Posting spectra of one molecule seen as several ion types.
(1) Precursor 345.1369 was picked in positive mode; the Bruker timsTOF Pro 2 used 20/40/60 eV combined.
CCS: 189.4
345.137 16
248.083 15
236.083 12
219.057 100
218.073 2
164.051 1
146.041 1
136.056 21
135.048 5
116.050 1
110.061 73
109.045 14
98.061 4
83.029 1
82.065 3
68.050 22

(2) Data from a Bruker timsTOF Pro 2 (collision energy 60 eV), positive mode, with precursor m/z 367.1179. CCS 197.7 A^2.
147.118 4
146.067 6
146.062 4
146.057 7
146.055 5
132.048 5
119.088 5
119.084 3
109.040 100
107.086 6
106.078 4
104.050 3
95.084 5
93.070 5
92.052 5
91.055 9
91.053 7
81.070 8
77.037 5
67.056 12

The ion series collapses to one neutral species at 344.1296 from 345.1369 as [M+H]+; 344.1287 from 367.1179 as [M+Na]+.
What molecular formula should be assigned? C17H17FN4O3
Major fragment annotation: from the [M+H]+ precursor, 248.083 C12H11FN3O2+; 219.057 C11H8FN2O2+; 110.061 C6H8NO+; 109.045 C7H6F+; 68.050 C4H6N+
Compound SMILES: Cc1cc(F)ccc1-n1cc(O)c(C(=O)NCc2c(C)noc2C)n1
